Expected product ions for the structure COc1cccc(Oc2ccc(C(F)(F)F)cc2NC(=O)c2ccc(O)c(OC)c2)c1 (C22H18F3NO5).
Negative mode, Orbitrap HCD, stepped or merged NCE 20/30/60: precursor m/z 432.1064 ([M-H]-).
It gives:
- moz = 108.0208, rel_int = 69
- moz = 123.0443, rel_int = 50
- moz = 129.0147, rel_int = 24
- moz = 207.0309, rel_int = 18
- moz = 227.0371, rel_int = 59
- moz = 262.0667, rel_int = 98
- moz = 267.0493, rel_int = 22
- moz = 282.0729, rel_int = 83
- moz = 293.0287, rel_int = 22
- moz = 308.0523, rel_int = 25
- moz = 417.0808, rel_int = 48
- moz = 432.1047, rel_int = 100
